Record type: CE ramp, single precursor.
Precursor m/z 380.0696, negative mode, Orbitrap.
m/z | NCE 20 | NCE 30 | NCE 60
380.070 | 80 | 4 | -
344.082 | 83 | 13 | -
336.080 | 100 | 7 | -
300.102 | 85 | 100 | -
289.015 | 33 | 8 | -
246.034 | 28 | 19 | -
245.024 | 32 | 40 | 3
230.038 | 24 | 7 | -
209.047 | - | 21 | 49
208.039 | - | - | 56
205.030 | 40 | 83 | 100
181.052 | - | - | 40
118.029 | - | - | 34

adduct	[M-H]-
formula	C21H16ClNO4
smiles	C(=O)(Nc1ccc(Cl)c(C(=O)O)c1)c1ccc(OCc2ccccc2)cc1
